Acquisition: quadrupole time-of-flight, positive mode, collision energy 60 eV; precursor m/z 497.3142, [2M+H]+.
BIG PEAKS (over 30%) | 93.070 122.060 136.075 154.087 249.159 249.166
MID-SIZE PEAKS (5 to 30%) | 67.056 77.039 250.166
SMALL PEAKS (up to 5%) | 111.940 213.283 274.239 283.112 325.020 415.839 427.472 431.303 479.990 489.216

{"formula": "C14H20N2O2", "smiles": "Cc1ccc(C(=O)N2C3CCC2CC(O)C3)n1C"}
